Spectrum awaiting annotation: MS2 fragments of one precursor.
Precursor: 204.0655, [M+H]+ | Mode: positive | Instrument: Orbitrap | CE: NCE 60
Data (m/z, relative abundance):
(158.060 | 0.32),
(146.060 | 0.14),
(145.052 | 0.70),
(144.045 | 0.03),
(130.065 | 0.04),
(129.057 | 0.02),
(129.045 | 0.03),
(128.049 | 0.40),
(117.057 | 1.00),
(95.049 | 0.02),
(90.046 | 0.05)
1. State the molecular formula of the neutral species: C11H9NO3
2. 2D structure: O=C(O)COc1cccc2cccnc12
